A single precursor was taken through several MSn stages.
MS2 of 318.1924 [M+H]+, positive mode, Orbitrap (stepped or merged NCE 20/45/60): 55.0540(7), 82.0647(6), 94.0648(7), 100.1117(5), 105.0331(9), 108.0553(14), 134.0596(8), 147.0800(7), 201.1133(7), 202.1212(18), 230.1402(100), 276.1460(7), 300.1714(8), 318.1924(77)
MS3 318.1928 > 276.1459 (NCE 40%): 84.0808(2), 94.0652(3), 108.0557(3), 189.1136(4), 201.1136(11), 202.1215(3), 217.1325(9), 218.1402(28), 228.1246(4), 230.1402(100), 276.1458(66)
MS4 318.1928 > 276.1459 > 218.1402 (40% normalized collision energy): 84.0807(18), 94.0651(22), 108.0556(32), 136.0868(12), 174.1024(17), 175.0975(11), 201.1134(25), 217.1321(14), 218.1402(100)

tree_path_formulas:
C16H24N5O2+ -(C3H6)-> C13H18N5O2+ -(C2H2O2)-> C11H16N5+
formula: C16H23N5O2
smiles: CC(C)OCC(=O)Nc1c(-c2cnn(C)c2)nc2n1CCCC2
